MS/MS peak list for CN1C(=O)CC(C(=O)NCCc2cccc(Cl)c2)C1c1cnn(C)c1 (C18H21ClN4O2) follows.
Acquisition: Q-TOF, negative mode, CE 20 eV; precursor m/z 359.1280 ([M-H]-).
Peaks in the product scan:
98.0257/10.3[C4H4NO2-] 125.0163/6.1[C7H6Cl-] 178.0979/4.0[C9H12N3O-] 178.1023/3.8 221.1024/18.2[C10H13N4O2-] 221.1102/3.0 221.1496/3.3 235.0381/12.9 235.0428/6.2 236.0472/27.0 236.0589/4.5 237.0748/4.0 302.1063/2.8[C16H17ClN3O-] 359.1280/100.0[C18H20ClN4O2-]
CCS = 185.8
